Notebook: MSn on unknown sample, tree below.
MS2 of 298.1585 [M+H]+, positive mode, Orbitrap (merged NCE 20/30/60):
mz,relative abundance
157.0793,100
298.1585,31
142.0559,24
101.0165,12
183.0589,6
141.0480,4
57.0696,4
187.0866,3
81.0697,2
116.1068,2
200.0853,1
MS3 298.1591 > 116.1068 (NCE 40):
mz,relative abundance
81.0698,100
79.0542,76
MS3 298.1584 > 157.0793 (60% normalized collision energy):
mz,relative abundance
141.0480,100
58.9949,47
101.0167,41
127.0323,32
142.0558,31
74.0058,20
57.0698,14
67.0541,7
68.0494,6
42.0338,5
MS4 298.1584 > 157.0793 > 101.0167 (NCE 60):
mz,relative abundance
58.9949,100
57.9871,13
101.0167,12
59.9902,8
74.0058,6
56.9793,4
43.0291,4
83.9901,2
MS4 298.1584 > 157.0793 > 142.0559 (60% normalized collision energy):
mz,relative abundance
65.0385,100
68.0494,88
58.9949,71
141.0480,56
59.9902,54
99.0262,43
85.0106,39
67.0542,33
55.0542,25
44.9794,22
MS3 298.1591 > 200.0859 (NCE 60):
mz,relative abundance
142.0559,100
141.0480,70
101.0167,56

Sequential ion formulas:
C14H24N3O2S+ -(C8H10N2OS)-> C6H14NO+
C14H24N3O2S+ -(C7H11NO2)-> C7H13N2S+ -(C4H8)-> C3H5N2S+
C14H24N3O2S+ -(C7H11NO2)-> C7H13N2S+ -(CH3)-> C6H10N2S+
C14H24N3O2S+ -(C6H10O)-> C8H14N3OS+
Question: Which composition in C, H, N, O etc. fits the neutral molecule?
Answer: C14H23N3O2S
Question: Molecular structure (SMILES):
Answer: CC(C)(C)c1cnc(NC(=O)NC2CC(O)C2(C)C)s1
